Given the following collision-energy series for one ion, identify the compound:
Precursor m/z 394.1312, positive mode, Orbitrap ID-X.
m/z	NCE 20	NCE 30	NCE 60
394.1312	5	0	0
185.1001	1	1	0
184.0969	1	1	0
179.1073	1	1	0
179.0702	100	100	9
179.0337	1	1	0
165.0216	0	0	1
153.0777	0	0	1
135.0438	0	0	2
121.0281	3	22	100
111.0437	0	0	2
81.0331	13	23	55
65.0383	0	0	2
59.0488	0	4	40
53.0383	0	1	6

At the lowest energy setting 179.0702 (C10H11O3+) is the base peak; at the highest, 121.0281 (C7H5O2+) is.
1. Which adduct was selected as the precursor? [M+H]+
2. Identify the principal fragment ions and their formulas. 179.0702 C10H11O3+; 121.0281 C7H5O2+; 81.0331 C5H5O+; 59.0488 C3H7O+
3. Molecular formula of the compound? C19H23NO6S
4. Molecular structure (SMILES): COCCOc1ccc(C(=O)N2CCC(S(=O)(=O)Cc3ccco3)C2)cc1
